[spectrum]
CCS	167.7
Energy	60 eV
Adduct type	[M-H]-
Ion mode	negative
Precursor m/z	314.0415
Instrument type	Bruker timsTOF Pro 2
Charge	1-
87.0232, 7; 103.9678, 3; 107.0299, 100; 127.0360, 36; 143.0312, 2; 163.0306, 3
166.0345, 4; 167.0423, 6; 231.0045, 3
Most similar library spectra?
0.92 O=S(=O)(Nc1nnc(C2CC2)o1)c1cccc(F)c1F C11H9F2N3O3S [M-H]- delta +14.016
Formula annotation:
C12H11F2N3O3S
What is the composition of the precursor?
C12H10F2N3O3S-
Structure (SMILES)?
Cc1cc(F)c(S(=O)(=O)Nc2nnc(C3CC3)o2)cc1F
